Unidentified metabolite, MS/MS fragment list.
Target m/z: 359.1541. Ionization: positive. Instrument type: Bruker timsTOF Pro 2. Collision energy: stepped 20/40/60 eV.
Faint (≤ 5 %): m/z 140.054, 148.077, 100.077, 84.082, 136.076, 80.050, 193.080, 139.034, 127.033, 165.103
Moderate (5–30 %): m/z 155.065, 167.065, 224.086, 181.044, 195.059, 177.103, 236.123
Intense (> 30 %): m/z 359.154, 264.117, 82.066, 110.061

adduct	[M+H]+
formula	C18H22N4O2S
groups	amide; tertiary amine; pyridine; pyrrolidine; thiazole
smiles	O=C(CN1CCC(Oc2ccccn2)C1)Nc1nc2c(s1)CCCC2
name	2-[3-(pyridin-2-yloxy)pyrrolidin-1-yl]-N-(4,5,6,7-tetrahydro-1,3-benzothiazol-2-yl)acetamide
